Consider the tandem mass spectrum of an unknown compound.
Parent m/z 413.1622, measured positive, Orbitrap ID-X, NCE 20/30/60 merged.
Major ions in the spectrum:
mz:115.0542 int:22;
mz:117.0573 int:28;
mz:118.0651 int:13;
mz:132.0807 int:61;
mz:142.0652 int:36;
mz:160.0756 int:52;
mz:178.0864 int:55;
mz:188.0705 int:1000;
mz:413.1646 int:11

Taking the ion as [M+H]+, the neutral mass is 413.1622 - 1.0073 = 412.1549 Da.
Against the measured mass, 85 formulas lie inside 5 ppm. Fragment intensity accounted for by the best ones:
C21H21FN4O4 +0.6 ppm, 100%
C22H25N2O4P -0.7 ppm, 100%
C23H25ClN2O3 -1.1 ppm, 100%
The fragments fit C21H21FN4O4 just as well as C23H25ClN2O3, but the true formula is C23H25ClN2O3 (-1.1 ppm, RDBE 12).
Breaking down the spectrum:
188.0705 C11H10NO2+, loss of C12H16ClNO
160.0756 C10H10NO+, loss of C13H16ClNO2
142.0652 C10H8N+, loss of C13H18ClNO3
132.0807 C9H10N+, loss of C14H16ClNO3
Conclusion: N-{[4-(4-chlorophenyl)oxan-4-yl]methyl}-1-methyl-2-oxo-1,2,3,4-tetrahydroquinoline-6-carboxamide, C23H25ClN2O3, CN1C(=O)CCc2cc(C(=O)NCC3(c4ccc(Cl)cc4)CCOCC3)ccc21.
